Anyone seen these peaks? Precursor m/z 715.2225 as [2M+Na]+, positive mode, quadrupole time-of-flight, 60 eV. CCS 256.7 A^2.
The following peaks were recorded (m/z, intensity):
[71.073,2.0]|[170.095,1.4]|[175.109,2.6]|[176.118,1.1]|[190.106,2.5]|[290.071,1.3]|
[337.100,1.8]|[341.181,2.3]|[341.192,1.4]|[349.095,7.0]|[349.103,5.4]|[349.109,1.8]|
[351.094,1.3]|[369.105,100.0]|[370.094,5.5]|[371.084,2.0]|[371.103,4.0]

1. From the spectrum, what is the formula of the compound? C15H20F2N2O3S
2. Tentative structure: O=C(NCCS(=O)(=O)Nc1ccccc1)C1CCC(F)(F)CC1
